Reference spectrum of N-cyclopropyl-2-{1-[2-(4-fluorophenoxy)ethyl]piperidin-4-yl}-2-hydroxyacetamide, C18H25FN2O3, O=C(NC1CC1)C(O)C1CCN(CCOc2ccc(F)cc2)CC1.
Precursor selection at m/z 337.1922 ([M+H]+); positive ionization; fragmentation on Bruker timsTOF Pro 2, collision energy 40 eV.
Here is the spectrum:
abundant (over 30%)	140.108 [C8H14NO+] 252.140 [C14H19FNO2+]
less abundant (5 to 30%)	84.081 [C5H10N+] 85.089 [C5H11N+] 112.113 [C7H14N+] 113.084 [C6H11NO+] 114.092 [C6H12NO+] 139.056 [C8H8FO+] 142.087 [C7H12NO2+] 182.118 220.113
low abundance (up to 5%)	96.081 [C6H10N+]
